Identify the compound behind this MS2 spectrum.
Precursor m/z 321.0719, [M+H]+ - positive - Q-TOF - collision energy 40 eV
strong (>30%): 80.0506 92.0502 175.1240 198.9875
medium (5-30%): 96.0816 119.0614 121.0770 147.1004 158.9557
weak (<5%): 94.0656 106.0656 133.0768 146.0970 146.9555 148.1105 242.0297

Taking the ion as [M+H]+, the neutral mass is 321.0719 - 1.0073 = 320.0646 Da.
Allowing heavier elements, C14H17BrN4 fits at +3.0 ppm (RDBE 8).
Breaking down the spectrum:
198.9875 C7H8BrN2+, loss of C7H10N2
175.1240 C11H15N2+, loss of C3H3BrN2
158.9557 C4H4BrN2+, loss of C10H14N2
121.0770 C7H9N2+, loss of C7H9BrN2
96.0816 C6H10N+, loss of C8H8BrN3
92.0502 C6H6N+, loss of C8H12BrN3
80.0506 C5H6N+, loss of C9H12BrN3
Substructures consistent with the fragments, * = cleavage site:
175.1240 *C1CCN(Cc2ccncc2)CC1
158.9557 *C(*)n1cc(Br)cn1
96.0816 *CN1CCC(*)CC1
92.0502 *Cc1ccncc1
Formula C14H17BrN4 - structure Brc1cnn(C2CCN(Cc3ccncc3)CC2)c1.
